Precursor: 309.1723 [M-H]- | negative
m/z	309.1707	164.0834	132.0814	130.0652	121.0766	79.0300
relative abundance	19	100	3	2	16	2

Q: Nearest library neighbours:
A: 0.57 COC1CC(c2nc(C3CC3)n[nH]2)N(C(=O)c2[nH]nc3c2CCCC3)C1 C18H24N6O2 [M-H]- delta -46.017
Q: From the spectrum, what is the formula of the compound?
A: C18H22N4O
Q: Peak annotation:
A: 164.0834 C8H10N3O-, 132.0814 C9H10N-, 121.0766 C7H9N2-
Q: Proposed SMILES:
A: O=C(c1[nH]nc2c1CCCC2)N1CCCC(c2ccncc2)C1
Q: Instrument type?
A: Bruker timsTOF Pro 2
Q: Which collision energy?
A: 20/40/60 eV combined
Q: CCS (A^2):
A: 179.0
